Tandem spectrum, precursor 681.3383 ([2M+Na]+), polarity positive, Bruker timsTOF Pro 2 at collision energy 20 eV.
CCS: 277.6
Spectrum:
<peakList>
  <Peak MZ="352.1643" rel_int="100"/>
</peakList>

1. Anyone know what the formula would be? C18H23N3O3
2. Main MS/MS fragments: 352.1643 C18H23N3NaO3+
